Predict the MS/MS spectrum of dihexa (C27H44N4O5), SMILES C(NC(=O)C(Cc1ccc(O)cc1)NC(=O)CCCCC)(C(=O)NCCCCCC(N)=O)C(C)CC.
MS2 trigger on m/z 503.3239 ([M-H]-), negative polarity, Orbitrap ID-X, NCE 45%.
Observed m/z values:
m/z (Th) | RA
:--- | :---
114.0920 | 0.168
119.0498 | 0.520
151.0871 | 0.133
224.1762 | 0.106
242.1872 | 0.117
264.1711 | 0.230
268.1659 | 0.178
281.1974 | 0.296
299.2078 | 1.000
397.2815 | 0.130
